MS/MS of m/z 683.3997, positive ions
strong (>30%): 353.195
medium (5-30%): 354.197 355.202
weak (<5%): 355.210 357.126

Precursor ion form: [2M+Na]+
Best-fit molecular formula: C18H26N4O2
Degrees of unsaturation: 8
Which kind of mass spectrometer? Bruker timsTOF Pro 2
Which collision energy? stepped 20/40/60 eV
